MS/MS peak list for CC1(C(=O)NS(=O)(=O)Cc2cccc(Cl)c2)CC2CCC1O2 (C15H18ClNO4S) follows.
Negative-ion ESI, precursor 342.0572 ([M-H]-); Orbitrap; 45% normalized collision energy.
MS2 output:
# mz,Rel. Int.,Annotation
41.9981,1.00,CNO-
79.9568,0.02,O3S-
105.9599,0.05,CNO3S-
154.0867,0.06,C8H12NO2-
154.9899,0.05,
186.9619,0.02,C7H4ClO2S-
217.0407,0.03,
342.0566,0.12,C15H17ClNO4S-
